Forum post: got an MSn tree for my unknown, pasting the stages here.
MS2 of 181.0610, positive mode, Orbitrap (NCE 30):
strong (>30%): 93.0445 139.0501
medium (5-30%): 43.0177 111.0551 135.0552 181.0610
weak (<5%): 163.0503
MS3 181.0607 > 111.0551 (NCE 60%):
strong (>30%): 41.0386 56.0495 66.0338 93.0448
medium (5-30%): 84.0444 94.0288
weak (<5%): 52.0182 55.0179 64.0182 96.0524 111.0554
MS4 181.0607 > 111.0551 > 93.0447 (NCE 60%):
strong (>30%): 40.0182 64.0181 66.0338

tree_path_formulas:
C8H9N2O3+ -(C3H2O2)-> C5H7N2O+ -(H2O)-> C5H5N2+
How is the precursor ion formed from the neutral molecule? [M+H]+. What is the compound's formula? C8H8N2O3. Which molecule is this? 6-Acetamidopicolinic acid. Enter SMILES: CC(=O)Nc1cccc(C(=O)O)n1.
